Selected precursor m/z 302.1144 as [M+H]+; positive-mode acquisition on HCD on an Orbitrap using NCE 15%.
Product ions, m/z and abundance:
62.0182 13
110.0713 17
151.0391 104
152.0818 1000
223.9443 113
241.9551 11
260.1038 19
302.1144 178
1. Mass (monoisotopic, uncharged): 301.1063
2. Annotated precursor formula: C15H16N3O4+
3. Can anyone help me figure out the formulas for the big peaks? 151.0391 C8H7O3+
4. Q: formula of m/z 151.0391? C8H7O3+
5. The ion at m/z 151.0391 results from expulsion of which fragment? C7H9N3O
6. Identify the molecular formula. C15H15N3O4
7. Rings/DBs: 10
8. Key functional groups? amide; methoxy; benzene ring; pyridine
9. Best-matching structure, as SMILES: C(C)(=O)Nc1cccnc1Oc1ccc(OC)cc1C(N)=O
